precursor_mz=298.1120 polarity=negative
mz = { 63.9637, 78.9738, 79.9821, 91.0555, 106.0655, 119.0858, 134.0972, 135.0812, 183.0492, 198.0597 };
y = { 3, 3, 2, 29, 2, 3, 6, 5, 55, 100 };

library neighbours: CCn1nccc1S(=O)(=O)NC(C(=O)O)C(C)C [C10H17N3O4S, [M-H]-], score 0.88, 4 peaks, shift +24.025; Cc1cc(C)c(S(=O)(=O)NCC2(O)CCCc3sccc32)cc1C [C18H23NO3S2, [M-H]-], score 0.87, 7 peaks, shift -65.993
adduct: [M-H]-
formula: C14H21NO4S
precursor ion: C14H20NO4S-
rdbe: 5
smiles: CCCc1ccccc1S(=O)(=O)NC(C(=O)O)C(C)C
instrument: Bruker timsTOF Pro 2
collision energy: 40 eV
ccs: 167.8
